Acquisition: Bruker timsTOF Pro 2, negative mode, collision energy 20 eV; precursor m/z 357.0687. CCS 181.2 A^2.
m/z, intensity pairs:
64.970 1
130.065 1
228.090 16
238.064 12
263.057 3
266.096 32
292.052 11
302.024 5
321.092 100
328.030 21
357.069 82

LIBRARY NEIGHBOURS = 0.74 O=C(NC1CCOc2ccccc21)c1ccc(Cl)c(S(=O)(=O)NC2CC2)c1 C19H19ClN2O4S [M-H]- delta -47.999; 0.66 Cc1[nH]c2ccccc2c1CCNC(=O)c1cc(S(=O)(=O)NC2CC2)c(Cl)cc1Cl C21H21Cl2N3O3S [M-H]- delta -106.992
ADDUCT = [M-H]-
NEUTRAL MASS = 358.0754
CANDIDATE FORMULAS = C13H13ClF2N6O2 (+0.9 ppm), C15H19ClN2O4S (+1.6 ppm), C12H17ClF2N2O6 (+4.6 ppm), C19H19O3PS (-9.1 ppm); 137 CHNOPSFCl formulas within 10 ppm
FORMULA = C15H19ClN2O4S
FRAGMENTS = 328.030 C13H13ClN2O4S-, 321.092 C15H17N2O4S-, 292.052 C13H12N2O4S-, 238.064 C12H13ClNO2-
NEUTRAL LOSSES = ClH (hydrogen chloride) to 321.092
SMILES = O=C(NCC1CCCO1)c1ccc(Cl)c(S(=O)(=O)NC2CC2)c1
NAME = 4-chloro-3-(cyclopropylsulfamoyl)-N-[(oxolan-2-yl)methyl]benzamide
